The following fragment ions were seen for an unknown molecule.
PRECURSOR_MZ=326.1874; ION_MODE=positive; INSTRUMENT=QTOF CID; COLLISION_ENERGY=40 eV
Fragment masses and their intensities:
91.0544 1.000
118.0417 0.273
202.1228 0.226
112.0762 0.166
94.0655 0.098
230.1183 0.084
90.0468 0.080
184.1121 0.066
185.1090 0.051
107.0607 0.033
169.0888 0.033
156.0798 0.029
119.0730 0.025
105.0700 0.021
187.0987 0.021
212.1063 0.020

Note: [M+H]+ assumed; M = 326.1874 - 1.0073 = 325.1801 Da.
26 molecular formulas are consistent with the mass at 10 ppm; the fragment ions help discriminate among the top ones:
C16H24FN3O3 -0.1 ppm, 90%
C17H28NO3P -1.7 ppm, 89%
C19H23N3O2 +3.4 ppm, 100%
C16H27N3O2S -7.0 ppm, 89%
C12H20FN9O +8.1 ppm, 100%
Fragment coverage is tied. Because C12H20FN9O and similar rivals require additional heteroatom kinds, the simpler C19H23N3O2 is chosen (+3.4 ppm; RDBE 10).
Fragment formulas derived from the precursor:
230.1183 C14H16NO2+, loss of C5H8N2
202.1228 C13H16NO+, loss of C6H8N2O
112.0762 C6H10NO+, loss of C13H14N2O
94.0655 C6H8N+, loss of C13H16N2O2
91.0544 C7H7+, loss of C12H17N3O2; benzyl/tropylium
Fragmentation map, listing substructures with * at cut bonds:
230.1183 *Cc1ccc(C(=O)N2CC(O)C3(CC3)C2)cc1
202.1228 *c1ccc(C(=O)N2CC(*)C3(CC3)C2)cc1
112.0762 *N1CC(O)C2(CC2)C1
94.0655 *C1CN(*)CC12CC2
The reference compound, Cc1cc(C)n(Cc2ccc(C(=O)N3CC(O)C4(CC4)C3)cc2)n1, has the formula C19H23N3O2.
